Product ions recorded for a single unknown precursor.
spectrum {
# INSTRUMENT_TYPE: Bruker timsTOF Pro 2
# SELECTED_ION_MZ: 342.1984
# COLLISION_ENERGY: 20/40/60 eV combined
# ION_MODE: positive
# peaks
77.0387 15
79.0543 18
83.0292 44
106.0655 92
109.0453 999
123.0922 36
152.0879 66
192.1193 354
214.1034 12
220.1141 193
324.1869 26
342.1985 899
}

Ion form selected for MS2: [M+H]+. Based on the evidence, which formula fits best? C20H24FN3O. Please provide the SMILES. Cc1cccc(CNC(=O)C2CCCN(Cc3cccc(F)c3)C2)n1.
